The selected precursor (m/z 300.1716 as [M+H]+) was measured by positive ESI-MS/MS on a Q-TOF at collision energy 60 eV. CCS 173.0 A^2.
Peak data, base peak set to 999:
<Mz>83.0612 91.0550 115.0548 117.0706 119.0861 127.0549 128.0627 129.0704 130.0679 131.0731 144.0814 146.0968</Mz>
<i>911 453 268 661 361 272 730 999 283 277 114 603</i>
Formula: C17H21N3O2
Smiles: Cc1cnn(CCC(=O)N2CCc3ccccc3C2CO)c1
Name: 1-[1-(hydroxymethyl)-1,2,3,4-tetrahydroisoquinolin-2-yl]-3-(4-methyl-1H-pyrazol-1-yl)propan-1-one
